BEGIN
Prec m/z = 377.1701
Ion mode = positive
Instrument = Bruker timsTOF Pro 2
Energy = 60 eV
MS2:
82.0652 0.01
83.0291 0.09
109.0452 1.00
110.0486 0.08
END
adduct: [M+H]+
formula: C20H25FN2O2S
precursor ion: C20H26FN2O2S+
fragments: 109.0452 C7H6F+
smiles: O=S(=O)(NC1CCN(Cc2ccccc2F)CC1)c1ccc(CC)cc1
name: 4-ethyl-N-{1-[(2-fluorophenyl)methyl]piperidin-4-yl}benzene-1-sulfonamide
